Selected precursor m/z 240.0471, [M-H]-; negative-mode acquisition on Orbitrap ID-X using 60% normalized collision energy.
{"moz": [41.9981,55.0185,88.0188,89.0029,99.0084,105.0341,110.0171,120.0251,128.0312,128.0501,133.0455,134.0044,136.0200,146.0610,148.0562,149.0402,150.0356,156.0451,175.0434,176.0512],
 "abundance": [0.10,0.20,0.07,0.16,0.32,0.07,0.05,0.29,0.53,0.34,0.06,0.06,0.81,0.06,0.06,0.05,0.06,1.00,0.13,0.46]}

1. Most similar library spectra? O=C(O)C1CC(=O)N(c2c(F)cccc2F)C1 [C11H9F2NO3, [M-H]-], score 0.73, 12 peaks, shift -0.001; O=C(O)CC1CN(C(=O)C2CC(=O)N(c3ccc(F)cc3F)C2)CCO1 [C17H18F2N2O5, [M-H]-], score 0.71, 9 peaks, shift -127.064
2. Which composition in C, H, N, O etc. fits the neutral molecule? C11H9F2NO3
3. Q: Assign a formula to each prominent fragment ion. 176.0512 C10H7FNO-; 156.0451 C10H6NO-; 136.0200 C7H3FNO-; 128.0312 C6H4F2N-; 99.0084 C4H3O3-
4. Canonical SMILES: O=C(O)C1CC(=O)N(c2ccc(F)cc2F)C1
